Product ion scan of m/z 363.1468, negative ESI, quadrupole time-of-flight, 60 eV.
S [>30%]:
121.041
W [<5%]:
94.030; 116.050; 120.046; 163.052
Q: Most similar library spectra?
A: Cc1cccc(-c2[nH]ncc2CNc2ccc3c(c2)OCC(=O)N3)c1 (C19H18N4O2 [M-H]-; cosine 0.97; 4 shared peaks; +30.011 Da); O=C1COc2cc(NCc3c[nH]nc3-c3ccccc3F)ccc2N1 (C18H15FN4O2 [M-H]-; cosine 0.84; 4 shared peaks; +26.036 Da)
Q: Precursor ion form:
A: [M-H]-
Q: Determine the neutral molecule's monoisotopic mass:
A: 364.1535
Q: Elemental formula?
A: C20H20N4O3
Q: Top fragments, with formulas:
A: 121.041 C6H5N2O-
Q: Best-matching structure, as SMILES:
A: CCN(Cc1ccc2[nH]ccc2c1)C(=O)Nc1ccc2c(c1)OCC(=O)N2
Q: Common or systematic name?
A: 3-ethyl-3-[(1H-indol-5-yl)methyl]-1-(3-oxo-3,4-dihydro-2H-1,4-benzoxazin-7-yl)urea
